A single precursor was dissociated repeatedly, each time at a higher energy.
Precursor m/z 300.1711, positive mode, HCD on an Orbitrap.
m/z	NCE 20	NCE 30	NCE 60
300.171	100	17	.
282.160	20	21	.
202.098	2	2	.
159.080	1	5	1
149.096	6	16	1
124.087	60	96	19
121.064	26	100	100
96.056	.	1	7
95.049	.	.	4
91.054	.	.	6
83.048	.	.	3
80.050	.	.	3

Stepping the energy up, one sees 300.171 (C17H22N3O2+) lose its lead to 121.064 (C8H9O+).
Adduct: [M+H]+
Fragments: 282.160 C17H20N3O+; 149.096 C10H13O+; 124.087 C6H10N3+; 121.064 C8H9O+
Formula: C17H21N3O2
Smiles: COc1ccc(CC(C)C(=O)Nc2cc(C3CC3)[nH]n2)cc1
